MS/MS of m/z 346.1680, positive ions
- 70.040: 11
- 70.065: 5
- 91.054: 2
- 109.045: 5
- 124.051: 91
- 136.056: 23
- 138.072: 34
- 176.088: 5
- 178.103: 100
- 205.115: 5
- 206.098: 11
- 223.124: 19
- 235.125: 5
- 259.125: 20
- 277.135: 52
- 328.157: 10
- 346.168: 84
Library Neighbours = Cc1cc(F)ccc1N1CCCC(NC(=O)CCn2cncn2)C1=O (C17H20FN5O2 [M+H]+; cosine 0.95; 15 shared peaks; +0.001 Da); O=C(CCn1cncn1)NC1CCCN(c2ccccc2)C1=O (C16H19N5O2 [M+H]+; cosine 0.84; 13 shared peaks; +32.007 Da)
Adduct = [M+H]+
Candidate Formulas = C17H20FN5O2 (+1.8 ppm), C19H23NO5 (+9.0 ppm), C17H25F2NO2S (+9.6 ppm), C22H20FN3 (-9.9 ppm); 50 CHNOPSFCl formulas within 10 ppm
Formula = C17H20FN5O2
Precursor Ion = C17H21FN5O2+
Fragments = 277.135 C15H18FN2O2+; 178.103 C11H13FN+; 124.051 C5H6N3O+
Smiles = c1ncnn1CCC(=O)NC1CCCN(c2cc(C)ccc2F)C1=O
Instrument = Bruker timsTOF Pro 2
Collision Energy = 20/40/60 eV combined
Ccs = 174.1
